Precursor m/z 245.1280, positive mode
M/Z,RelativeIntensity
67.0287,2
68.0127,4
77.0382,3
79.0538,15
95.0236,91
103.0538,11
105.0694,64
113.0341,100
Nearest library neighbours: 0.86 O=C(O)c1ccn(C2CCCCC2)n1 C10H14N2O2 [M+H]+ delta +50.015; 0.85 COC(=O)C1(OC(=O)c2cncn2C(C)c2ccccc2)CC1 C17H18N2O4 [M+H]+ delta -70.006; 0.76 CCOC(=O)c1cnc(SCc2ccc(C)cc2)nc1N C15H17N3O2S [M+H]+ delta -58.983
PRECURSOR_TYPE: [M+H]+
Anyone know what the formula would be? C14H16N2O2
Diagnostic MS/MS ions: 77.0382 = phenyl
Which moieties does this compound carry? ester; benzene ring; imidazole
Suggested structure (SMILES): CCOC(=O)c1cncn1C(C)c1ccccc1
Name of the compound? Etomidate
Instrument: Orbitrap ID-X
Energy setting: 60% (normalized)
